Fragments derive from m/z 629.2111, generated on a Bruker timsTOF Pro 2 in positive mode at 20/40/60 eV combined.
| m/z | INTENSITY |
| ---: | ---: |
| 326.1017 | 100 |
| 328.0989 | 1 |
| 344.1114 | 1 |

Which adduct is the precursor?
[2M+Na]+
Candidate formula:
C14H19F2NO2S
